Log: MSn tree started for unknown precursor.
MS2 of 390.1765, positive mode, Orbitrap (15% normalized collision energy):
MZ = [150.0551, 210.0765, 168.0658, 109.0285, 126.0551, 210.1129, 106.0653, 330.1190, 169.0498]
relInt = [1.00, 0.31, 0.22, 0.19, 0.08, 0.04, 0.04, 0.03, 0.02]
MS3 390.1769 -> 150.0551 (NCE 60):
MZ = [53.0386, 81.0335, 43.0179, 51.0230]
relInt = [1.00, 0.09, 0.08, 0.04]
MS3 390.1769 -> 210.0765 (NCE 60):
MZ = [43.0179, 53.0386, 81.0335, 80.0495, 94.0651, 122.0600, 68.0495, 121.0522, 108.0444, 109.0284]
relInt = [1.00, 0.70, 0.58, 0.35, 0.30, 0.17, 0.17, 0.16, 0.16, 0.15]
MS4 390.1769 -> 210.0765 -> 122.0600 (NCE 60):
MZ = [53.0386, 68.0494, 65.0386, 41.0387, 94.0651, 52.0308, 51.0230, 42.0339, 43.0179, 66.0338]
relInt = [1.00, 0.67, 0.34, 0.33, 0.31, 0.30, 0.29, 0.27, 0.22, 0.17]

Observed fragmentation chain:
C17H28NO9+ -(C9H20O7)-> C8H8NO2+
C17H28NO9+ -(C7H16O5)-> C10H12NO4+ -(C3H4O3)-> C7H8NO+
- What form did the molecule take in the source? [M+H]+
- From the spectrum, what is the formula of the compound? C17H27NO9
- Enter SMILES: CC(=O)NC1C(OC(C)C)OC(COC(C)=O)C(OC(C)=O)C1OC(C)=O
